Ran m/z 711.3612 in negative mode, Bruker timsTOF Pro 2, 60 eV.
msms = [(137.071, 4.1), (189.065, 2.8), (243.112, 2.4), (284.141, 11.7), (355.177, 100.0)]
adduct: [2M-H]-
formula: C19H24N4O3
smiles: CCc1nnc(C2CCCN(C(=O)c3cc(C4CC4)[nH]c(=O)c3)C2C)o1
